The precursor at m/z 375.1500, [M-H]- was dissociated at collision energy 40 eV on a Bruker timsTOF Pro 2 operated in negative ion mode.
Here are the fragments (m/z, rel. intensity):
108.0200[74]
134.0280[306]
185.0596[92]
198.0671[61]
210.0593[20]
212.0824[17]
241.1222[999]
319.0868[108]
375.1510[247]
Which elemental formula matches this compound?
C18H24N4O3S
Structure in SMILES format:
CCC(C)n1nccc1NC(=O)c1cccc(S(=O)(=O)N2CCCC2)c1
